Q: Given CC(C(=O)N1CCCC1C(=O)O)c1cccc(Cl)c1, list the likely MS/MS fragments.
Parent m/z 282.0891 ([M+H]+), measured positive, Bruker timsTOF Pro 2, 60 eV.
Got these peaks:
strong (>30%): 70.065 [C4H8N+] 77.039 [C6H5+] 103.055 [C8H7+]
medium (5-30%): 78.047 [C6H6+] 102.046 [C8H6+] 139.031 [C8H8Cl+]
